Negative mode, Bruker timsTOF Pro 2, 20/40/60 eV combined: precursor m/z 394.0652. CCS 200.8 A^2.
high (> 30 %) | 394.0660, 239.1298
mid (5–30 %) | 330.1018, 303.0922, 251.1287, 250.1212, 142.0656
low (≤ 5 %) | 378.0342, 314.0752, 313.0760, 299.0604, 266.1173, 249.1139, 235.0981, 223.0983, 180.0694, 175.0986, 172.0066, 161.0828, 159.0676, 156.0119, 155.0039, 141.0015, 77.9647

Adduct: [M-H]-. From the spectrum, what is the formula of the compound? C15H17N5O4S2. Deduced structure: CC(C)c1nnc2ccc(NS(=O)(=O)c3ccc(S(N)(=O)=O)cc3)cn12.
